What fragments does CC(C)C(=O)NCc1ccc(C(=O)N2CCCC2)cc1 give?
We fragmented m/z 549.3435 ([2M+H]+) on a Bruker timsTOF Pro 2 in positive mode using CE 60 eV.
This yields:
| n | mass | abundance |
| :-: | :-: | :-: |
| 1 | 275.1757 | 41 |
| 2 | 204.1033 | 12 |
| 3 | 188.1082 | 100 |
| 4 | 176.1081 | 9 |
| 5 | 160.1135 | 30 |
| 6 | 98.0605 | 2 |
| 7 | 91.0545 | 12 |
CCS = 228.8
